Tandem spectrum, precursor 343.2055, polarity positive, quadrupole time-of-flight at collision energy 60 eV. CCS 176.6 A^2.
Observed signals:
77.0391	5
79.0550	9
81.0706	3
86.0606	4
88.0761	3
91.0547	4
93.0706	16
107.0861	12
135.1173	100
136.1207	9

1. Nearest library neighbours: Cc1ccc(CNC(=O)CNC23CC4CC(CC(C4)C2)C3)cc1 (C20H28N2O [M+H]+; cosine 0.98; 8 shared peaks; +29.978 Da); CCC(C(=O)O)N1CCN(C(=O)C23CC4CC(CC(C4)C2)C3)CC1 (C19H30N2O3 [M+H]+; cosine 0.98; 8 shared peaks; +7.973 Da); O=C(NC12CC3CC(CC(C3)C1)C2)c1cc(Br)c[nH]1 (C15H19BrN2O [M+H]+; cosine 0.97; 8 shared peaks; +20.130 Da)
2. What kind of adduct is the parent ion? [M+H]+
3. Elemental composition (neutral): C17H30N2O3S
4. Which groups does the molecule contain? sulfonamide; morpholine
5. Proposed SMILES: C12CC3CC(C1)CC(C(CC)NS(=O)(=O)N1CCOCC1)(C3)C2
